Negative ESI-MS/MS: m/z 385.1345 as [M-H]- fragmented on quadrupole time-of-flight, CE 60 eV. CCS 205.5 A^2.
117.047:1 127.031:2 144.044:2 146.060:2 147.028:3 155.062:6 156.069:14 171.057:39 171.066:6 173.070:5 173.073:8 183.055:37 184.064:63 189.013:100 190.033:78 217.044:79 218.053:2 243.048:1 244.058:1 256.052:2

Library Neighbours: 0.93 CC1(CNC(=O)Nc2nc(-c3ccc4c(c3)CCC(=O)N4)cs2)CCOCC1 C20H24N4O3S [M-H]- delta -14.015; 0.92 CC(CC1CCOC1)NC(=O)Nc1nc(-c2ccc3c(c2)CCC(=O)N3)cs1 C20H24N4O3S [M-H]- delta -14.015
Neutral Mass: 386.1413
Candidate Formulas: C13H28Cl2N6OS (-1.2 ppm), C19H22N4O3S (+1.3 ppm), C17H27ClF3O2P (+7.4 ppm); 121 CHNOPSFCl formulas within 10 ppm
Formula: C19H22N4O3S
Fragments: 217.044 C11H9N2OS-
Groups: lactam; urea; benzene ring; thiazole
Smiles: c1sc(NC(=O)NCC2(CC)COC2)nc1-c1ccc2c(c1)CCC(=O)N2
